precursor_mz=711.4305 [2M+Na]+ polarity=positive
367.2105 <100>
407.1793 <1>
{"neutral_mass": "344.2212", "formula": "C19H28N4O2", "fragments": "367.2105 C19H28N4NaO2+", "instrument": "Bruker timsTOF Pro 2", "collision_energy": "20 eV", "ccs": "256.1"}
